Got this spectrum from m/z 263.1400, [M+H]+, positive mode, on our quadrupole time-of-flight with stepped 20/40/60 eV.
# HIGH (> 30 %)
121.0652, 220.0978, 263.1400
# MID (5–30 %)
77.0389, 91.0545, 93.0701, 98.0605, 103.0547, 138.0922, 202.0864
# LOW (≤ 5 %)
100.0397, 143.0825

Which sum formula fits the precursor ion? C14H19N2O3+. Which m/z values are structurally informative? 91.0545 = benzyl/tropylium, 77.0389 = phenyl. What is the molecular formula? C14H18N2O3. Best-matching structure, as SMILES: CN1CC(C(=O)NCCc2ccccc2O)CC1=O.
